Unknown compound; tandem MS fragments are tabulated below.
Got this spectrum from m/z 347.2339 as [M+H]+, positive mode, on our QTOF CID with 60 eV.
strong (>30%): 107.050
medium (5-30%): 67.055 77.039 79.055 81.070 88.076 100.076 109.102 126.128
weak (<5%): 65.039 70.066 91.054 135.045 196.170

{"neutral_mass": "346.2256", "precursor_ion": "C20H31N2O3+", "fragments": "107.050 C7H7O+; 100.076 C5H10NO+; 67.055 C5H7+", "diagnostic_ions": "100.076 = methylene-morpholinium, 77.039 = phenyl", "formula": "C20H30N2O3", "rdbe": "7", "groups": "amide, phenol, tertiary amine, benzene ring, morpholine", "smiles": "O=C(Cc1cccc(O)c1)NCC1(CN2CCOCC2)CCCCC1"}
